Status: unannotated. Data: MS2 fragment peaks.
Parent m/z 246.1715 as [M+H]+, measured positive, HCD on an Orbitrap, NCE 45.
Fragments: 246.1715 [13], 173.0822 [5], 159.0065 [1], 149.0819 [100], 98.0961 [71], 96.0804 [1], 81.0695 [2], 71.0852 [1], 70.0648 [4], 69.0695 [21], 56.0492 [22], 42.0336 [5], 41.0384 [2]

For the [M+H]+ case the neutral comes to 246.1715 - 1.0073 = 245.1642 Da.
For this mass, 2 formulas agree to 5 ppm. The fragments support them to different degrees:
C13H19N5 +0.7 ppm, 99%
C10H20FN5O -3.9 ppm, 55%
Formula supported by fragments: C13H19N5, +0.7 ppm, RDBE 7.
Explained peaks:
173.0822 C9H9N4+, loss of C4H11N
149.0819 C7H9N4+, loss of C6H11N
98.0961 C6H12N+, loss of C7H8N4
70.0648 C4H8N+, loss of C9H12N4
69.0695 C5H9+, loss of C8H11N5
56.0492 C3H6N+, loss of C10H14N4
42.0336 C2H4N+, loss of C11H16N4
Fragment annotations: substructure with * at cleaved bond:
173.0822 *CC(*)N(C)c1ncnc2[nH]ccc12
149.0819 *N(C)c1ncnc2[nH]ccc12
98.0961 *C1CNCCC1C
70.0648 *NCCC(*)C
Taken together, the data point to [nH]1ccc2c(N(C)C3CNCCC3C)ncnc12 (C13H19N5).
